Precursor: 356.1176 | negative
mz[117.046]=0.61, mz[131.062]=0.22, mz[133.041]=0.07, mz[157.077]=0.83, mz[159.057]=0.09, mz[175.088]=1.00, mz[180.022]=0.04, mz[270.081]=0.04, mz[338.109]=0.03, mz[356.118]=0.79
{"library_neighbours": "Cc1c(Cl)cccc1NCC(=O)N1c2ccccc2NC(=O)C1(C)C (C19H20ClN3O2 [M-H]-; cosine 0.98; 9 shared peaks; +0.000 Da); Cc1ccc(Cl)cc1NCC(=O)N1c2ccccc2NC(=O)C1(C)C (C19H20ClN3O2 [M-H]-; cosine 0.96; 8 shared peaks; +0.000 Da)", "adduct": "[M-H]-", "neutral_mass": "357.1244", "formula": "C19H20ClN3O2", "fragments": "175.088 C10H11N2O-, 157.077 C10H9N2-, 117.046 C7H5N2-", "smiles": "Cc1cc(Cl)ccc1NCC(=O)N1c2ccccc2NC(=O)C1(C)C", "instrument": "Bruker timsTOF Pro 2", "collision_energy": "stepped 20/40/60 eV", "ccs": "186.4"}
